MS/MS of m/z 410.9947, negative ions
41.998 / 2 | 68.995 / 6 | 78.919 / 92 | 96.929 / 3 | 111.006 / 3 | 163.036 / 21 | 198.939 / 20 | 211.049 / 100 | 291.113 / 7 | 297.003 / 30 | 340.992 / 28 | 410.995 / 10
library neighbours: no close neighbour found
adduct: [M-H]-
formula: C17H12BrF3N2O2
fragments: 340.992 C16H10BrN2O2-, 297.003 C15H10BrN2-, 211.049 C10H6F3N2-, 78.919 Br-, 68.995 CF3-
smiles: O=C(c1ccccc1)N1N=C(c2cccc(Br)c2)CC1(O)C(F)(F)F
instrument: Orbitrap ID-X, MSn scans merged into one pseudo-MS2
collision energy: merged NCE 20/30/40/60
